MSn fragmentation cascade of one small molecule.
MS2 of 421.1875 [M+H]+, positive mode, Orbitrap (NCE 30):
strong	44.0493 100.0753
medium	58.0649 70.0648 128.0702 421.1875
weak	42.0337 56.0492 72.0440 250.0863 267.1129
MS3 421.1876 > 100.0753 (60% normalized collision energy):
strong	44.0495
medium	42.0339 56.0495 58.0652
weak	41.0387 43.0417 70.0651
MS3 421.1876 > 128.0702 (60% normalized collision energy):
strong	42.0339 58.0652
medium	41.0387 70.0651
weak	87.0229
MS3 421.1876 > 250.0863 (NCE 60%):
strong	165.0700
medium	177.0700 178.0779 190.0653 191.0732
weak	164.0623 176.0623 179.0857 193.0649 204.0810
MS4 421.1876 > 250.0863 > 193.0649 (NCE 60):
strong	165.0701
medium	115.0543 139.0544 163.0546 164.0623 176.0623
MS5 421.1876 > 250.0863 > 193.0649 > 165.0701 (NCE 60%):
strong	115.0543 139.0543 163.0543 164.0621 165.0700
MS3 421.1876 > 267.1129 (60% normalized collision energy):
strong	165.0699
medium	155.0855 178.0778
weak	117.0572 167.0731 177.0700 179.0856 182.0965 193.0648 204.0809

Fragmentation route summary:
C23H25N4O4+ -(C18H15N3O3)-> C5H10NO+
C23H25N4O4+ -(C17H15N3O2)-> C6H10NO2+
C23H25N4O4+ -(C7H13N3O2)-> C16H12NO2+ -(C2H3NO)-> C14H9O+ -(CO)-> C13H9+
C23H25N4O4+ -(C7H10N2O2)-> C16H15N2O2+
Predicted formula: C23H24N4O4
Identified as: brensocatib
Structure, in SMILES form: Cn1c(=O)oc2ccc(-c3ccc(CC(C#N)NC(=O)C4CNCCCO4)cc3)cc21
